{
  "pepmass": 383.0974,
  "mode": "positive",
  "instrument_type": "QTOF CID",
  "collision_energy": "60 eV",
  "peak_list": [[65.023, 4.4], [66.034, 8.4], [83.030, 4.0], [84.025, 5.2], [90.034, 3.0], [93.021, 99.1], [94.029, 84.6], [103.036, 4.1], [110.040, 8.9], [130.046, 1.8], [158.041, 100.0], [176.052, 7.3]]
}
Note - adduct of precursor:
[M+H]+
Molecular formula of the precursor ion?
C18H18ClF2N2O3+
Peak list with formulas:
158.041 C7H6F2NO+, 110.040 C6H5FN+, 94.029 C5H4NO+, 66.034 C4H4N+
Which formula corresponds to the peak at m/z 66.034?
C4H4N+
Molecular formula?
C18H17ClF2N2O3
What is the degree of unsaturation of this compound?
10
Which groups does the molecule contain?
amide, benzene ring, pyridine, pyrrolidine, aryl chloride
SMILES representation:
O=C(c1cccc(OCC(F)F)n1)N1CCC(Oc2ccccc2Cl)C1
